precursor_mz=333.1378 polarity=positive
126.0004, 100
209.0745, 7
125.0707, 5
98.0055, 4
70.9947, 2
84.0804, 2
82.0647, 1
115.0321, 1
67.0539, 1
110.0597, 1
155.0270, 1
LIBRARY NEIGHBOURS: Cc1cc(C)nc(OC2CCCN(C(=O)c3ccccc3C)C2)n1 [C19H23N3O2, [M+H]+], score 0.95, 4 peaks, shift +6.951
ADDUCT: [M+H]+
CANDIDATE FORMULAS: C16H20N4O2S (-0.5 ppm), C16H26ClO3P (-0.9 ppm), C12H23ClF2N2O4 (-2.8 ppm), C18H21ClN2O2 (+4.1 ppm), C13H27ClFO4P (-4.3 ppm); 32 CHNOPSFCl formulas within 5 ppm
FORMULA: C16H20N4O2S
FRAGMENTS: 209.0745 C10H13N2OS+, 126.0004 C5H4NOS+, 125.0707 C6H9N2O+, 98.0055 C4H4NS+
SMILES: Cc1cc(C)nc(OC2CCCN(C(=O)c3scnc3C)C2)n1
INSTRUMENT: Orbitrap ID-X
COLLISION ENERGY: NCE 60
